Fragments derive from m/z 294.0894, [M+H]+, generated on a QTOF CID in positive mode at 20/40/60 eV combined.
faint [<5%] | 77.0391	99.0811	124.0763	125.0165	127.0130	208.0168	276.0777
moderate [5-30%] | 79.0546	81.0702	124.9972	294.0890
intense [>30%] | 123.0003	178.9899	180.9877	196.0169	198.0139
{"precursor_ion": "C15H17ClNO3+", "fragments": "196.0169 C9H7ClNO2+; 178.9899 C9H4ClO2+; 123.0003 C7H4Cl+; 81.0702 C6H9+; 79.0546 C6H7+", "formula": "C15H16ClNO3", "smiles": "CC(CO)(NC(=O)c1oc2ccccc2c1Cl)C1CC1"}
